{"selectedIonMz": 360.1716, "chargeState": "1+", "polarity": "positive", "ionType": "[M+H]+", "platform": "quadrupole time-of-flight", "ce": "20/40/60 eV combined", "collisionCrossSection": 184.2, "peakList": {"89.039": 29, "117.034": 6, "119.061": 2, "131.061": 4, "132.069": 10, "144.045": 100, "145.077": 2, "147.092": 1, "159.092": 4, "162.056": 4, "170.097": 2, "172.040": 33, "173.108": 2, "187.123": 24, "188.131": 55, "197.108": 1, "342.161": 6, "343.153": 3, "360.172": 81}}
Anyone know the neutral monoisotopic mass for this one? 359.1634
State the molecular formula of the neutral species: C22H21N3O2
Product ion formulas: 188.131 C12H16N2+; 187.123 C12H15N2+; 172.040 C10H6NO2+; 144.045 C9H6NO+; 89.039 C7H5+
What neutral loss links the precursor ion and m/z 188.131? C10H6NO2
Structure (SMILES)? O=C(c1cc2ccccc2c(=O)[nH]1)N1CC2CCCCN2c2ccccc21
